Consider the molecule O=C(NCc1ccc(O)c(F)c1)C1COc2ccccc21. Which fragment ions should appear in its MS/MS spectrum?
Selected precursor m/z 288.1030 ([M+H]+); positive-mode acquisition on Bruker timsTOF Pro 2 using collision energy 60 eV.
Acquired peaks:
strong (>30%): 77.039 [C6H5+] 91.055 105.034 125.040 [C7H6FO+]
medium (5-30%): 119.050 [C8H7O+]
CCS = 166.0
